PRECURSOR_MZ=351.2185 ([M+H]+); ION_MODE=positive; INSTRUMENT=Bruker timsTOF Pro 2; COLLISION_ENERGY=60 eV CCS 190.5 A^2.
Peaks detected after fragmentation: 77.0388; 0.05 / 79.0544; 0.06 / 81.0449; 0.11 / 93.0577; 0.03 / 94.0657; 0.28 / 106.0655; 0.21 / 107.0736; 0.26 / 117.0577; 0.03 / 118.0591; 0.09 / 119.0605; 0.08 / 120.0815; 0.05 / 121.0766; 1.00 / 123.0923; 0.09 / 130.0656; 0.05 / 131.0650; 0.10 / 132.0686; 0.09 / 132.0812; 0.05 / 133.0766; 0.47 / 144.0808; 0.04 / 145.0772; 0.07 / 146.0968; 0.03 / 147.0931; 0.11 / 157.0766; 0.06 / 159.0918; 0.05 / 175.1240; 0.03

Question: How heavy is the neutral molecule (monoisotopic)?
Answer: 350.2107
Question: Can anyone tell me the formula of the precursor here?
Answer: C21H27N4O+
Question: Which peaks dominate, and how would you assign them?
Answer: 133.0766 C8H9N2+, 121.0766 C7H9N2+, 94.0657 C6H8N+
Question: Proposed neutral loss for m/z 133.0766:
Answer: C13H18N2O
Question: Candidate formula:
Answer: C21H26N4O
Question: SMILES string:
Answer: Cc1cc(CNC(=O)C2C3CCC2(c2ccnn2C2CCC2)C3)ccn1
